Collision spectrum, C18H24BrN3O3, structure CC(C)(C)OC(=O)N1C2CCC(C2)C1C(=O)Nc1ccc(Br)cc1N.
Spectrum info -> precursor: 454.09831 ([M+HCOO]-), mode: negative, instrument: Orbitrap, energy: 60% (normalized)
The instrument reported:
78.91824 27 Br-
184.97098 4
194.95535 11
210.95016 7
219.95055 4 C8H3BrN3-
273.00220 14 C13H10BrN2-
274.96893 31
288.01321 15 C13H11BrN3-
290.02875 100 C13H13BrN3-
292.97952 9
308.03949 8 C13H15BrN3O-
316.00806 31 C14H11BrN3O-
